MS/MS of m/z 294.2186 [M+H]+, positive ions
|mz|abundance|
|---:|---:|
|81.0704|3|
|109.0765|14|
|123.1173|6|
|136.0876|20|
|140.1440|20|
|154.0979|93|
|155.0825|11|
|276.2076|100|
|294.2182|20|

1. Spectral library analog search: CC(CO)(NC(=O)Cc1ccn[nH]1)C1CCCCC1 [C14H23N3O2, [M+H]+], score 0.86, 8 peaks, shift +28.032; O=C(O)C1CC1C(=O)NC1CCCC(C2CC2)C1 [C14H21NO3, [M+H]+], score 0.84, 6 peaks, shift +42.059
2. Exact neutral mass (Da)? 293.2103
3. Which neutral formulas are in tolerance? C14H32NO3P (-2.2 ppm), C16H27N3O2 (+3.4 ppm), C11H28ClN7 (+6.3 ppm); 9 CHNOPSFCl formulas within 10 ppm
4. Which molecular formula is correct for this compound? C16H27N3O2
5. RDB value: 5
6. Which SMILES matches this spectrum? Cc1cc(C)n(CC(=O)NC(C)(CO)C2CCCCC2)n1
7. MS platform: Bruker timsTOF Pro 2
8. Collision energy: 20 eV
9. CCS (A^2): 177.0
